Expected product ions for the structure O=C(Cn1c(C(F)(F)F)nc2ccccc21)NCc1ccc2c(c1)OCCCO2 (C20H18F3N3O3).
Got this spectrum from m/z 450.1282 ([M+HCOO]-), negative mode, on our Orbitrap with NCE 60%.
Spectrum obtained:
44.9977 23
68.9951 100 CF3-
185.0322 76
